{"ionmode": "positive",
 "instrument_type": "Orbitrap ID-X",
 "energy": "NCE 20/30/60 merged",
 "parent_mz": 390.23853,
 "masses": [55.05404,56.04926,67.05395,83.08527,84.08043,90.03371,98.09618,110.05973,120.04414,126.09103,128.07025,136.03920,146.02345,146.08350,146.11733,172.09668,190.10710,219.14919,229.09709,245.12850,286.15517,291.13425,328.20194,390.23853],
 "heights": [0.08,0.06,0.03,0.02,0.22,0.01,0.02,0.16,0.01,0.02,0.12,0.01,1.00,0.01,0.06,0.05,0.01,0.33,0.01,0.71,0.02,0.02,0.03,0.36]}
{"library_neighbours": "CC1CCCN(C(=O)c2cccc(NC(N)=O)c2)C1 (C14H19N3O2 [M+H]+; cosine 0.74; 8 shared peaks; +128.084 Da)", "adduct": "[M+H]+", "formula": "C21H31N3O4", "fragments": "245.12850 C14H17N2O2+, 219.14919 C13H19N2O+, 146.02345 C8H4NO2+, 110.05973 C6H8NO+, 84.08043 C5H10N+", "diagnostic_ions": "84.08043 = tetrahydropyridinium (piperidine type)", "smiles": "O=C(Nc1ccc(C(=O)N2CCCCCC2)cc1)N1CCC(OCCO)CC1"}
